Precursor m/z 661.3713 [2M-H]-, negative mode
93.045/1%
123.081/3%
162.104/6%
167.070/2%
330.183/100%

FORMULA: C18H25N3O3
FRAGMENTS: 330.183 C18H24N3O3-; 162.104 C9H12N3-; 123.081 C8H11O-
GROUPS: carboxylic acid, amide, pyridine, piperazine
SMILES: O=C(O)CC1(CC(=O)N2CCN(c3ccccn3)CC2)CCCC1
INSTRUMENT: Bruker timsTOF Pro 2
COLLISION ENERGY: stepped 20/40/60 eV
CCS: 256.3
